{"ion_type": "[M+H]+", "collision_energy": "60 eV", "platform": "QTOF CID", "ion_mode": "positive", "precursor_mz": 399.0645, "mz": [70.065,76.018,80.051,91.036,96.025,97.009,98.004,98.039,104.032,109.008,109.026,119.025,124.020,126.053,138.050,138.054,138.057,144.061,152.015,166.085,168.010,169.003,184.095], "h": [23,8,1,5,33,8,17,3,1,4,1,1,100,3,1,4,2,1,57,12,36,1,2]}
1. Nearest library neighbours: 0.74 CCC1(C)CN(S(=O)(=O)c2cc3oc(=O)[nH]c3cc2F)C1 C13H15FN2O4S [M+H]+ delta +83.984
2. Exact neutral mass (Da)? 398.0560
3. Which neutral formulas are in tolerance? C12H11F5N6O2S (-3.0 ppm), C14H14F4N2O5S (+3.2 ppm), C10H13F2N6O7P (+5.2 ppm), C13H16F2N2O8S (-5.8 ppm), C15H24ClO4PS2 (+7.6 ppm); 243 CHNOPSFCl formulas within 10 ppm
4. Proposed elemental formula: C14H14F4N2O5S
5. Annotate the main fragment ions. 166.085 C7H11F3N+, 91.036 C4H5F2+, 70.065 C4H8N+
6. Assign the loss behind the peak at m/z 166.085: C7H4FNO5S
7. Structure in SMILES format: CC1CN(S(=O)(=O)c2cc3oc(=O)[nH]c3cc2F)CC(CC(F)(F)F)O1
8. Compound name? 5-fluoro-6-{[2-methyl-6-(2,2,2-trifluoroethyl)morpholin-4-yl]sulfonyl}-2,3-dihydro-1,3-benzoxazol-2-one
